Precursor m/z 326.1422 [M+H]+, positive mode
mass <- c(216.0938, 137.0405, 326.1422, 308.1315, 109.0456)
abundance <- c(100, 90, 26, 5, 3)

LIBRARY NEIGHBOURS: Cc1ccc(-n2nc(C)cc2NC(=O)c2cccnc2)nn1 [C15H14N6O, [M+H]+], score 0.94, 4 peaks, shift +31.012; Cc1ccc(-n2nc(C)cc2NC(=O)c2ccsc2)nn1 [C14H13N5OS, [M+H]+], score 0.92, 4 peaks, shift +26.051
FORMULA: C17H16FN5O
FRAGMENTS: 308.1315 C17H15FN5+, 216.0938 C12H11FN3+, 137.0405 C8H6FO+
SMILES: Cc1cc(F)cc(C(=O)Nc2cc(C)nn2-c2ccc(C)nn2)c1
INSTRUMENT: Bruker timsTOF Pro 2
COLLISION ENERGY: 20 eV
CCS: 179.7
